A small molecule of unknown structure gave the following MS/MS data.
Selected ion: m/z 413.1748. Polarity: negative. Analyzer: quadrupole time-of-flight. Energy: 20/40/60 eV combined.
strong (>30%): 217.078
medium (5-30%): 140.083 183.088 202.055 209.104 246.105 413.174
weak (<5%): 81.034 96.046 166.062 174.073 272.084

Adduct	[M-H]-
Neutral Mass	414.1816
Precursor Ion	C20H22FN6O3-
Fragments	246.105 C13H13FN3O-; 217.078 C12H10FN2O-; 209.104 C9H13N4O2-; 183.088 C7H11N4O2-; 140.083 C6H10N3O-
Formula	C20H23FN6O3
Smiles	COCCn1cc(NC(=O)N2CCCC(c3nc(-c4cccc(F)c4)no3)C2)cn1
